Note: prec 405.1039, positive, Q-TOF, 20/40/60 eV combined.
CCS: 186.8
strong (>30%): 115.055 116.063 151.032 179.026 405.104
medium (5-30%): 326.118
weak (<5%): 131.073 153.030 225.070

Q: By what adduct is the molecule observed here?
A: [M+H]+
Q: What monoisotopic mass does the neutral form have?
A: 404.0961
Q: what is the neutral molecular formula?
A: C20H21ClN2O3S
Q: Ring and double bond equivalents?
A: 11
Q: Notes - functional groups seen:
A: amide, aniline nitrogen, sulfonamide, benzene ring, aryl chloride
Q: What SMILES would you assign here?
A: CS(=O)(=O)N1CCN(C(=O)C2(c3cccc(Cl)c3)CC2)Cc2ccccc21
